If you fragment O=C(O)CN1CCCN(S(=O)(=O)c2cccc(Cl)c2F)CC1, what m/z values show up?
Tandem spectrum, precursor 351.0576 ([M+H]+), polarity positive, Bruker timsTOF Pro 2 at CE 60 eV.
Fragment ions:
111.0919:100[C6H11N2+] 128.9903:84[C6H3ClF+] 82.0653:78[C5H8N+] 116.0709:49[C5H10NO2+] 84.0807:26[C5H10N+] 70.0649:26[C4H8N+] 72.0811:20[C4H10N+] 97.0763:17[C5H9N2+] 68.0500:16[C4H6N+] 156.9963:16 192.9517:16[C6H3ClFO2S+] 113.1079:11[C6H13N2+] 71.0731:11[C4H9N+] 176.9568:9[C6H3ClFOS+] 83.0605:9[C4H7N2+] 99.0923:8[C5H11N2+] 83.0739:7[C5H9N+] 85.0761:6[C4H9N2+]
CCS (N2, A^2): 173.1
